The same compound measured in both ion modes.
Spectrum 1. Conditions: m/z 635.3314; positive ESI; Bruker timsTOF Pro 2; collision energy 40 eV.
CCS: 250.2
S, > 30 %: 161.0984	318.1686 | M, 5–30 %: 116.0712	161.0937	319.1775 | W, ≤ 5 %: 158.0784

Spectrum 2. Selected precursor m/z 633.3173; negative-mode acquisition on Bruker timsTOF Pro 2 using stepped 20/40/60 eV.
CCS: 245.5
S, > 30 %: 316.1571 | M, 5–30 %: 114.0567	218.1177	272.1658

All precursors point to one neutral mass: 317.1621 from 635.3314 as [2M+H]+; 317.1623 from 633.3173 as [2M-H]-.
{"formula": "C18H23NO4", "fragments": "from the [2M+H]+ precursor, 318.1686 C18H24NO4+; 161.0984 C11H13O+; 116.0712 C5H10NO2+", "smiles": "COc1ccc2c(c1)CCCC2CC(=O)N1CCC(C(=O)O)C1"}
